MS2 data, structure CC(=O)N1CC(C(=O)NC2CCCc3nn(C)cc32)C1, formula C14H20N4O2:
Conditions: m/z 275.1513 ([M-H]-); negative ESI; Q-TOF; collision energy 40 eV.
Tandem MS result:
m/z 81.036|2(C5H5O-) 96.044|2(C5H6NO-) 98.060|5(C5H8NO-) 99.056|24(C4H7N2O-) 105.035|5(C7H5O-) 108.045|2(C6H6NO-) 146.071|3(C8H8N3-) 148.088|18(C8H10N3-) 151.086|6(C8H11N2O-) 162.104|9(C9H12N3-) 187.077|2 204.115|100(C11H14N3O-) 233.141|65(C12H17N4O-).
CCS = 172.2
